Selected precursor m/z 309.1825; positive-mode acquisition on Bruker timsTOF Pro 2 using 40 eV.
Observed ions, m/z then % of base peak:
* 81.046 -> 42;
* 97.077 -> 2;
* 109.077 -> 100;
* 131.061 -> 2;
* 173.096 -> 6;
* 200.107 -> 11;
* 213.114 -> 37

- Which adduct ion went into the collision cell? [M+H]+
- Which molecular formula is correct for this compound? C17H20N6
- Which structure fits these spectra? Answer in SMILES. CCn1cc(CNc2cccc(-c3nc(C4CC4)n[nH]3)c2)cn1
